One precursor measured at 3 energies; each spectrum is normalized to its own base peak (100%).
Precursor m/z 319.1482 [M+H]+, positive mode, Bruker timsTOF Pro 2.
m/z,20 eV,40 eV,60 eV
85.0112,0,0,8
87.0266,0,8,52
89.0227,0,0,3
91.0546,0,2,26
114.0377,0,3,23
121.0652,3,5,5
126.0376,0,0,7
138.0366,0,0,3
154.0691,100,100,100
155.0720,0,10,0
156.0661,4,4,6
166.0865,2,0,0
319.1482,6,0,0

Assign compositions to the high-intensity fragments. 154.0691 C8H12NS+; 114.0377 C5H8NS+; 91.0546 C7H7+. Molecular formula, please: C17H22N2O2S. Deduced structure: COc1ccccc1CC(=O)NC(C)(C)c1nc(C)c(C)s1.
